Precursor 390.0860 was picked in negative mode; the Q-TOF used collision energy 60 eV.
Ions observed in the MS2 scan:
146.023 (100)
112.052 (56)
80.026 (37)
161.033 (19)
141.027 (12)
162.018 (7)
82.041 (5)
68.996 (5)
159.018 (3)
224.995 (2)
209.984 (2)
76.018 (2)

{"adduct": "[M-H]-", "candidate_formulas": "C14H16F3N5O3S (+1.7 ppm), C25H11F2N3 (+3.0 ppm), C12H13F4N9S (-4.6 ppm), C13H19Cl2F4N5 (-5.3 ppm), C17H18F4NO3P (-7.1 ppm); 158 CHNOPSFCl formulas within 10 ppm", "formula": "C14H16F3N5O3S", "fragments": "146.023 C6H3F3N-, 112.052 C4H6N3O-, 82.041 C3H4N3-, 80.026 C3H2N3-, 68.996 CF3-", "rdbe": "8", "smiles": "COCc1nc2n(n1)CCCC2NS(=O)(=O)c1ccc(C(F)(F)F)nc1"}
